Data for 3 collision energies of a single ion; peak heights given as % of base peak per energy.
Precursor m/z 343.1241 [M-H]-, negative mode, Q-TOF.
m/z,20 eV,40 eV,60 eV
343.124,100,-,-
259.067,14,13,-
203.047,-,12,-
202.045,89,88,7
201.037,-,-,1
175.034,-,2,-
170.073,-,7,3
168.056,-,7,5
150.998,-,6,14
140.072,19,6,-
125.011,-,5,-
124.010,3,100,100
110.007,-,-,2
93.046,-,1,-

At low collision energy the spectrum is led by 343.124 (C17H19N4O2S-); at high energy, 124.010 (C5H4N2S-) takes over.
fragments	259.067 C12H11N4OS-; 202.045 C10H8N3S-; 150.998 C6H3N2OS-; 140.072 C7H10NO2-; 124.010 C5H4N2S-
formula	C17H20N4O2S
smiles	CCC(C)C(=O)NCC(=O)Nc1ccnc(Sc2ccccn2)c1
